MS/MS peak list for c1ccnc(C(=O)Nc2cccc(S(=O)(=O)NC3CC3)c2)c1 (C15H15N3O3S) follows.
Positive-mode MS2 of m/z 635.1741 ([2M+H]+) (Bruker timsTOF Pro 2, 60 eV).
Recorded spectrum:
strong (>30%): 78.035 [C5H4N+] 106.029 [C6H4NO+] 170.060 197.072 [C12H9N2O+]
medium (5-30%): 142.065 145.077 180.069 236.119
Ion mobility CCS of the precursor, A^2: 235.4
